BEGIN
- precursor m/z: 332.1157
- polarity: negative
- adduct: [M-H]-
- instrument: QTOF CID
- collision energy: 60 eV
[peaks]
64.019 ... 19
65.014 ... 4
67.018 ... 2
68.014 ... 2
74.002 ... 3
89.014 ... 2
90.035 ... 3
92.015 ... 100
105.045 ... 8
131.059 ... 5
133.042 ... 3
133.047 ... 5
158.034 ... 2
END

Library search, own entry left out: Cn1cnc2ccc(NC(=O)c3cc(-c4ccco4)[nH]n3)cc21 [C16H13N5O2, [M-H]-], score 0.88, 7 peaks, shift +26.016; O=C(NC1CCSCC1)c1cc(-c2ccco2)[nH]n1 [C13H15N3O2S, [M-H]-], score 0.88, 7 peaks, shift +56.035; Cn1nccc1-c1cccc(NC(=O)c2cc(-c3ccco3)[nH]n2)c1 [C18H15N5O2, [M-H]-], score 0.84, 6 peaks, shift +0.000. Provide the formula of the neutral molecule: C18H15N5O2. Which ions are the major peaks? 133.042 C7H5N2O-; 105.045 C6H5N2-; 65.014 C3HN2-; 64.019 C4H2N-. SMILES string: c1cn(-c2cccc(NC(=O)c3cc(-c4ccco4)[nH]n3)c2)nc1C. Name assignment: 5-(furan-2-yl)-N-[3-(3-methyl-1H-pyrazol-1-yl)phenyl]-1H-pyrazole-3-carboxamide.
